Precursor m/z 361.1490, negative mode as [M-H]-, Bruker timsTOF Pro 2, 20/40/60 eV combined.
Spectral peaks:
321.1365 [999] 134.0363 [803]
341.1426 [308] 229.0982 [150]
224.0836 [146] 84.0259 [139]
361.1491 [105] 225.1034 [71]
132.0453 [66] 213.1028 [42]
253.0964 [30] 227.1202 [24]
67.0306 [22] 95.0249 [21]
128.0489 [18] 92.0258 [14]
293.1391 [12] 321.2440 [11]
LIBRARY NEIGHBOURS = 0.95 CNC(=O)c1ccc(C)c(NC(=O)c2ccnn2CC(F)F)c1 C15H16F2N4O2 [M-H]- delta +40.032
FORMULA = C18H20F2N4O2
SMILES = Cc1ccc(C(=O)NCC2CC2)cc1NC(=O)c1ccnn1CC(F)F
